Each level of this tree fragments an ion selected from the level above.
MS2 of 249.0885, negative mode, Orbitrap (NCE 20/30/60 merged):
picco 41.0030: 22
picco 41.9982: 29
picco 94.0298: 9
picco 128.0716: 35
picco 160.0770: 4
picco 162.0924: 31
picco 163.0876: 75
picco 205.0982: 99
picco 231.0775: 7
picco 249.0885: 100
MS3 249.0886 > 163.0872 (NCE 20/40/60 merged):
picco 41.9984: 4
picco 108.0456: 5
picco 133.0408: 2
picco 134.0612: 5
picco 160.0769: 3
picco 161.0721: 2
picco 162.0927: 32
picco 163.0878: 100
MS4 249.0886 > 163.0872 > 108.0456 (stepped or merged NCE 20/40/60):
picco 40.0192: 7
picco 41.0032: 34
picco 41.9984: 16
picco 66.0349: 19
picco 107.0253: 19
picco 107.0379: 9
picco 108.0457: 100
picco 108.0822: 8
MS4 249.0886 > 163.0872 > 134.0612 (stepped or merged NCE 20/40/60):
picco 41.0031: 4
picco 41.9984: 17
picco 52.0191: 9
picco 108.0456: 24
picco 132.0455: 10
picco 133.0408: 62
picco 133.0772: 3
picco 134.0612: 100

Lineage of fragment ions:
C12H13N2O4- -(C3H2O3)-> C9H11N2O- -(C3H5N)-> C6H6NO-
C12H13N2O4- -(C3H2O3)-> C9H11N2O- -(CH3N)-> C8H8NO-
Precursor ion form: [M-H]-
Elemental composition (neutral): C12H14N2O4
Tentative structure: O=C(O)C1CCCCN1C(=O)c1ccc(=O)[nH]c1
